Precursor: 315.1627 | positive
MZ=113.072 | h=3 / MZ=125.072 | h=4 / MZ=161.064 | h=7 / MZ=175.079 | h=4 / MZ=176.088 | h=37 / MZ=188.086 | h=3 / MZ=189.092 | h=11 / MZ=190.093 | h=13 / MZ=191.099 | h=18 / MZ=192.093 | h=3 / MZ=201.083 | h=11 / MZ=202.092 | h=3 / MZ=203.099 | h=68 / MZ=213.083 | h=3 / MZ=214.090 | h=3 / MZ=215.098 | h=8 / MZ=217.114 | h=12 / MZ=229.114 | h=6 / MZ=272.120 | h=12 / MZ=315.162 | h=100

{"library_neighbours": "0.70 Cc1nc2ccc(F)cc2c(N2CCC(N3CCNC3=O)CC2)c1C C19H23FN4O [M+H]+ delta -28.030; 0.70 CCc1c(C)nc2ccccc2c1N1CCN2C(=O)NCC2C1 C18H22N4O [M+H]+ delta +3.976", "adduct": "[M+H]+", "formula": "C17H19FN4O", "precursor_ion": "C17H20FN4O+", "fragments": "203.099 C12H12FN2+; 191.099 C11H12FN2+; 176.088 C11H11FN+", "smiles": "Cc1nc2ccc(F)cc2c(N2CCN3C(=O)NCC3C2)c1C", "instrument": "Bruker timsTOF Pro 2", "collision_energy": "40 eV", "ccs": "173.6"}
